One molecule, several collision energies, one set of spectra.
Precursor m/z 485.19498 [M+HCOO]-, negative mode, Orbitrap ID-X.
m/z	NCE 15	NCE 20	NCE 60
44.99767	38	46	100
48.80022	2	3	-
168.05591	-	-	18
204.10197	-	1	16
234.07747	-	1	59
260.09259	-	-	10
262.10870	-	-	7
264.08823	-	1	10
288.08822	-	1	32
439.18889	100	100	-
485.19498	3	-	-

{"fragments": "439.18889 C25H23N6O2-, 288.08822 C16H10N5O-", "formula": "C25H24N6O2", "smiles": "CCOc1cccc(CNC(=O)CCc2nnc3c4cc(-c5ccccc5)nn4ccn23)c1"}
